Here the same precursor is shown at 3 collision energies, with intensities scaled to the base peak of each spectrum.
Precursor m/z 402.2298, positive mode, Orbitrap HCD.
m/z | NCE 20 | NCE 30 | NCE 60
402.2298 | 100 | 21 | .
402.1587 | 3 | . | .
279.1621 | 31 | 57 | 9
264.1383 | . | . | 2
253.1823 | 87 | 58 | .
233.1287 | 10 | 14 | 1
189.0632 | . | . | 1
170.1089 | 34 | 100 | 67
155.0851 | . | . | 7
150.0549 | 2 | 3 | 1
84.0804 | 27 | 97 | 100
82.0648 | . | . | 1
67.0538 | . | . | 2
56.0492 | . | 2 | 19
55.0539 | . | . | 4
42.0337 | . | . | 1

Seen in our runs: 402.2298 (C21H29FN5O2+) tops the low-energy scan, 84.0804 (C5H10N+) tops the high-energy scan.
In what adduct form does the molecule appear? [M+H]+
Top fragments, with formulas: 279.1621 C14H20FN4O+; 253.1823 C13H22FN4+; 233.1287 C13H17N2O2+; 170.1089 C8H13FN3+; 84.0804 C5H10N+; 56.0492 C3H6N+
Formula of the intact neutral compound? C21H28FN5O2
Deduced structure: COc1cccc(NC(=O)N2CCCC(N(C)c3ncnc(C(C)C)c3F)C2)c1
